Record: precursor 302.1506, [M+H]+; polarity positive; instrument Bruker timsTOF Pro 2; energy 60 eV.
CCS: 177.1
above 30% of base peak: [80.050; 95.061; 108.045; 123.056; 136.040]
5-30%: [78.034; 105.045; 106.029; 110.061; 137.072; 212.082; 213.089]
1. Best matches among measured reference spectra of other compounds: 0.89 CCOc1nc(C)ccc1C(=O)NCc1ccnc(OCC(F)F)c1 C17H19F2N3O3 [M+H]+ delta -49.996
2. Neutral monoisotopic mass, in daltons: 301.1426
3. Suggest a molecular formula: C16H19N3O3
4. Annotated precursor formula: C16H20N3O3+
5. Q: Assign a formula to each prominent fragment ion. 137.072 C7H9N2O+; 136.040 C7H6NO2+; 123.056 C6H7N2O+; 110.061 C6H8NO+; 108.045 C6H6NO+; 105.045 C6H5N2+; 95.061 C5H7N2+; 80.050 C5H6N+
6. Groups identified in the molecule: amide, methoxy, pyridine
7. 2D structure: n1c(C)ccc(C(=O)NCc2ccnc(OC)c2)c1OCC
